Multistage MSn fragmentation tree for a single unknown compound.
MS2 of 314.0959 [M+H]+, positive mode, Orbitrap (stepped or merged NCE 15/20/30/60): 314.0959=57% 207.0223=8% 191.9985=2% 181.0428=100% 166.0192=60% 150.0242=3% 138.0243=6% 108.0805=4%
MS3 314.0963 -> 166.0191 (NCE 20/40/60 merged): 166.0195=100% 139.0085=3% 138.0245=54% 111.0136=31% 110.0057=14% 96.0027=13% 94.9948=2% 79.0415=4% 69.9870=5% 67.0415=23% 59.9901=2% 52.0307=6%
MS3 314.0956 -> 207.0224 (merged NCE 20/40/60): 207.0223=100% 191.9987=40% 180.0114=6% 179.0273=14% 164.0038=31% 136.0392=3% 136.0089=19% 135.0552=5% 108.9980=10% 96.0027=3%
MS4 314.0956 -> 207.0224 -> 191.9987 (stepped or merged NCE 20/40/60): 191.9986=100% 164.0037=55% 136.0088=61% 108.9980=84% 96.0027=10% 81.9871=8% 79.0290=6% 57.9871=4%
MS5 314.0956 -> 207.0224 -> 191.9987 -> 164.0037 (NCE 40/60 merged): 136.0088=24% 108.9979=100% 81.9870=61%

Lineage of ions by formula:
C16H16N3O2S+ -(C9H10NO)-> C7H6N2OS+
C16H16N3O2S+ -(C7H9N)-> C9H7N2O2S+ -(CH3)-> C8H4N2O2S+ -(CO)-> C7H4N2OS+
FORMULA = C16H15N3O2S
SMILES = COc1ccc2nc(NC(=O)Nc3cccc(C)c3)sc2c1
NAME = 1-(6-methoxy-1,3-benzothiazol-2-yl)-3-(3-methylphenyl)urea
